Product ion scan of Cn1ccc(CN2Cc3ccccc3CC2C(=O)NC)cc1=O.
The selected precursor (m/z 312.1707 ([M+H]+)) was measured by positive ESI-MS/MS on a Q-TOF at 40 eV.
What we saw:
#ProductMz,RA,assignment
253.134,1.00,C16H17N2O+
94.065,0.92,C6H8N+
130.066,0.84,C9H8N+
122.060,0.35,C7H8NO+
251.118,0.33,C16H15N2O+
124.076,0.20,C7H10NO+
123.068,0.19,C7H9NO+
149.072,0.17,C8H9N2O+
Collision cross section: 174.6
